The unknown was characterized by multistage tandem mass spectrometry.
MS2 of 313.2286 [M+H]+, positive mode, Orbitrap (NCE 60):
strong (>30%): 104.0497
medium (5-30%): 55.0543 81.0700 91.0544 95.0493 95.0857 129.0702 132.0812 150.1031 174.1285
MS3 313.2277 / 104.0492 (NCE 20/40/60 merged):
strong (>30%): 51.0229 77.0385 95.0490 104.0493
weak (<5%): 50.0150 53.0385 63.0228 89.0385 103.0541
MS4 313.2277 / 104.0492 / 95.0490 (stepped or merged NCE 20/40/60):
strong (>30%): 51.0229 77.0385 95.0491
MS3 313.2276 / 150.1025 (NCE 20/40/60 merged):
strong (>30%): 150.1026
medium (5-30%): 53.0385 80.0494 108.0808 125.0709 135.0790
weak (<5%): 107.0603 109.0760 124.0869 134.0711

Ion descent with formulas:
C20H29N2O+, minus C13H23NO gives C7H6N+
- Identify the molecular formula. C20H28N2O
- Output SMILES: CCCCCC(=NNC(=O)C1C2CCCCC21)c1ccccc1
